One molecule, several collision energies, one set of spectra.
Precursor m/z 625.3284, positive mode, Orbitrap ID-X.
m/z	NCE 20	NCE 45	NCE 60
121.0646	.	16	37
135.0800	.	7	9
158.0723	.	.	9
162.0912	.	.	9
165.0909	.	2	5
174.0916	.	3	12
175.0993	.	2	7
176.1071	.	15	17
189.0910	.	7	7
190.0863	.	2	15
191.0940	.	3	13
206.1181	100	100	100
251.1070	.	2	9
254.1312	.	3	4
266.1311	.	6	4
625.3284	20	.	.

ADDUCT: [M+H]+
FORMULA: C38H44N2O6
CLASS: Isoquinolines and derivatives / Benzylisoquinolines
SMILES: COc1ccc(CC2c3cc(Oc4cc(CC5c6cc(OC)c(OC)cc6CCN5C)ccc4O)c(OC)cc3CCN2C)cc1
NAME: Neferine
REPORTED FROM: Nelumbo nucifera
